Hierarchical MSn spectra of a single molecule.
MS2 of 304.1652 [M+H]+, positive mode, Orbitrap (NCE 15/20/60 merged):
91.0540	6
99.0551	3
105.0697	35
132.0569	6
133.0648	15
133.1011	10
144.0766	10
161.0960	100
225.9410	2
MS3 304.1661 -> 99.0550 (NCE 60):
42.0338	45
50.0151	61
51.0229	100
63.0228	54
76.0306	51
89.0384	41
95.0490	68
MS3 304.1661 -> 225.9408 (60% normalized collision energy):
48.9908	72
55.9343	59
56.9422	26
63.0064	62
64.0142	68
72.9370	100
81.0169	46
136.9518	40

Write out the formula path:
C16H22N3O3+ -(C12H15NO2)-> C4H7N2O+
1. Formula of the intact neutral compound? C16H21N3O3
2. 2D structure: CCc1cccc2c1OCCC2NC(=O)N1CCNC(=O)C1
